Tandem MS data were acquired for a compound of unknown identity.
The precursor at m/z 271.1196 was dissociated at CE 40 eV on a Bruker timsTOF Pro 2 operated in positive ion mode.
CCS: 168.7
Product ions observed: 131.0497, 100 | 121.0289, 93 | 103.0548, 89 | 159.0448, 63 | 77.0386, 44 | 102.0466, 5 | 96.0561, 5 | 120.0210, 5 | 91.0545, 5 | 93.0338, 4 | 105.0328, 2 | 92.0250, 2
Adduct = [M+H]+
Precursor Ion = C14H15N4O2+
Fragments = 159.0448 C10H7O2+; 131.0497 C9H7O+; 121.0289 C7H5O2+; 120.0210 C5H2N3O+; 103.0548 C8H7+; 102.0466 C8H6+; 96.0561 C4H6N3+; 77.0386 C6H5+
Diagnostic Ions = 105.0328 = benzoyl; 77.0386 = phenyl
Formula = C14H14N4O2
Smiles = C#CCOc1ccc(C(=O)NCCc2nnc[nH]2)cc1
